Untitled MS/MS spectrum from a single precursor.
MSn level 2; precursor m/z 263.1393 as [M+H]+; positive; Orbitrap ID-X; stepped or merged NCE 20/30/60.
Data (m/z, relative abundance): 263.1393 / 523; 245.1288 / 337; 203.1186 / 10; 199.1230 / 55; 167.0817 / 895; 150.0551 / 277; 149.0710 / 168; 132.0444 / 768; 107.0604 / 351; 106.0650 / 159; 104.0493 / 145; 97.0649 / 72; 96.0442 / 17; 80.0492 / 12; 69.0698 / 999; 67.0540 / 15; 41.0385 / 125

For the [M+H]+ case the neutral comes to 263.1393 - 1.0073 = 262.1320 Da.
There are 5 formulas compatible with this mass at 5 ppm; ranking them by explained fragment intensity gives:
C14H18N2O3 +1.1 ppm, 100%
C9H19ClN6O +4.3 ppm, 49%
C7H18N8OS -1.5 ppm, 47%
C12H20F2N2S +1.9 ppm, 38%
C11H19FN2O4 -3.3 ppm, 28%
Since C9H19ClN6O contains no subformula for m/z 199.1230, and C14H18N2O3 yields C13H15N2+, the latter is preferred.
Formula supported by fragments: C14H18N2O3, +1.1 ppm, RDBE 7.
Taking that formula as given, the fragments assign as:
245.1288 C14H17N2O2+, loss of water (H2O)
167.0817 C8H11N2O2+, loss of C6H8O
150.0551 C8H8NO2+, loss of C6H11NO
149.0710 C8H9N2O+, loss of C6H10O2
132.0444 C8H6NO+, loss of C6H13NO2
107.0604 C6H7N2+, loss of C8H12O3
69.0698 C5H9+, loss of C9H10N2O3
Observed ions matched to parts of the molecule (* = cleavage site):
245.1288 *C(=O)CC(NC(=O)C1CCCC1)c1ccccn1
167.0817 *NC(CC(=O)O)c1ccccn1
150.0551 *C(CC(=O)O)c1ccccn1
132.0444 *C(=O)CC(*)c1ccccn1
ID: O=C(O)CC(NC(=O)C1CCCC1)c1ccccn1  FORMULA: C14H18N2O3
